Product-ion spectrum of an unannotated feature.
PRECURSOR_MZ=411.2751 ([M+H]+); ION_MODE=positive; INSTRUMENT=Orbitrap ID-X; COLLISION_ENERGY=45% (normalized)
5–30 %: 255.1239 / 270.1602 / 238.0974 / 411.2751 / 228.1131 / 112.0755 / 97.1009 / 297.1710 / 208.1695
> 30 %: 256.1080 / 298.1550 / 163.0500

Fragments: 298.1550 C17H20N3O2+; 270.1602 C16H20N3O+; 256.1080 C14H14N3O2+; 255.1239 C14H15N4O+; 238.0974 C14H12N3O+
Formula: C24H34N4O2
Rdbe: 10
Groups: amide, benzene ring, piperidine
Smiles: O(CCC)c1nc2ccccc2nc1N1CCCC(C(=O)NC2CCCCC2C)C1
